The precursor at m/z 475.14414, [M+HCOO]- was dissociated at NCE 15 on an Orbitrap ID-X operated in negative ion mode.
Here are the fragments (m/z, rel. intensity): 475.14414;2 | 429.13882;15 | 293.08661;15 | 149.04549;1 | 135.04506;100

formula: C19H26O11
class: Organic oxygen compounds > Organooxygen compounds > Carbohydrates and carbohydrate conjugates
name: Bungeiside C
smiles: CC(=O)c1ccc(OC2OC(COC3OCC(O)C(O)C3O)C(O)C(O)C2O)cc1
main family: Asteraceae
